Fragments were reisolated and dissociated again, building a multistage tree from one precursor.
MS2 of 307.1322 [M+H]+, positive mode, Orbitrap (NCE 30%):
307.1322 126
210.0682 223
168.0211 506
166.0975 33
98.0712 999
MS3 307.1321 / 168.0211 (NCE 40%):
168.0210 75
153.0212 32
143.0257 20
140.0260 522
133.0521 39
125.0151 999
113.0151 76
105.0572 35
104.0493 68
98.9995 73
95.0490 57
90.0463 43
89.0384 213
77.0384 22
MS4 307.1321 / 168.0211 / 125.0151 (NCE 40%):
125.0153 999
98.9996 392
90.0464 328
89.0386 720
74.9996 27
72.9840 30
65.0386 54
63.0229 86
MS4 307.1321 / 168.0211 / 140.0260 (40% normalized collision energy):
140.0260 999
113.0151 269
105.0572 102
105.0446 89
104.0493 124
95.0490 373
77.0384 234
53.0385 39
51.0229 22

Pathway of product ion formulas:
C15H20ClN4O+, minus C7H13N3 gives C8H7ClNO+, minus CHNO gives C7H6Cl+
C15H20ClN4O+, minus C7H13N3 gives C8H7ClNO+, minus CO gives C7H7ClN+
{"formula": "C15H19ClN4O", "smiles": "Cc1nc(C)n(C(C)CC(=O)Nc2cc(Cl)ccc2C)n1"}
